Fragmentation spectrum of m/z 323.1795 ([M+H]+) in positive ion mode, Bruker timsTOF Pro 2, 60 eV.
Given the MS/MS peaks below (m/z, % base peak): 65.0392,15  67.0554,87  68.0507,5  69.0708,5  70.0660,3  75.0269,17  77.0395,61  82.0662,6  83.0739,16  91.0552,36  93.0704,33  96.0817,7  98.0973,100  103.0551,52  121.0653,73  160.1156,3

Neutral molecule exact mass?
322.1715
Formulas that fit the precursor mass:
C10H26N8S2 (+0.1 ppm), C17H26N2O2S (+2.2 ppm), C14H24F6O (-2.8 ppm), C16H28ClFO3 (+3.5 ppm); 29 CHNOPSFCl formulas within 10 ppm
Give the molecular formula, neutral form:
C17H26N2O2S
What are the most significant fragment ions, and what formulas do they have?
121.0653 C8H9O+, 103.0551 C8H7+, 98.0973 C6H12N+, 93.0704 C7H9+, 91.0552 C7H7+, 77.0395 C6H5+, 75.0269 C3H7S+, 67.0554 C5H7+
Structure, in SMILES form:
CCSC1CCC(N(C)C(=O)NCCc2ccc(O)cc2)C1
